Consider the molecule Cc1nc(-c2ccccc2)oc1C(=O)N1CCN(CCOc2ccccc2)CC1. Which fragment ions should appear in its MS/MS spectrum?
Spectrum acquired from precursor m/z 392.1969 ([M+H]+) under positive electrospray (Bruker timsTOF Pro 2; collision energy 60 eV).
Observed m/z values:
| m/z | rel. int. | ion |
|---|---|---|
| 77.039 | 3 | C6H5+ |
| 104.050 | 18 | C7H6N+ |
| 130.065 | 100 | C9H8N+ |
| 158.060 | 7 | C10H8NO+ |
Ion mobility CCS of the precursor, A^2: 206.8
